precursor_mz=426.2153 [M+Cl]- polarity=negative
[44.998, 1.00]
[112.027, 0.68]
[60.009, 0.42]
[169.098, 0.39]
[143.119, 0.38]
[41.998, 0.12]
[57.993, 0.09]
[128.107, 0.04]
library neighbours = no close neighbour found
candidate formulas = C16H34ClN7O2 (-0.9 ppm), C11H31F2N9O4 (-2.1 ppm), C21H33N3O4 (-3.1 ppm), C24H35ClFN (+4.3 ppm); 17 CHNOPSFCl formulas within 5 ppm
formula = C21H33N3O4
precursor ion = C21H33ClN3O4-
class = Organic acids and derivatives > Peptidomimetics > Hybrid peptides
smiles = ON(C=O)C(C)C(CCCc1ccccc1)C(=O)NC(C(=O)NC)C(C)(C)C
instrument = Orbitrap ID-X
collision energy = NCE 60
